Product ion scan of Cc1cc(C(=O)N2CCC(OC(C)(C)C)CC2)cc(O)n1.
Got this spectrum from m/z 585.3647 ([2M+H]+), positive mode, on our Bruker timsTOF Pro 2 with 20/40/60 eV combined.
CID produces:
#MZ  int  label
136.041  14  C7H6NO2+
177.067  4  C9H9N2O2+
219.113  11  C12H15N2O2+
237.124  100  C12H17N2O3+
293.186  99  C16H25N2O3+
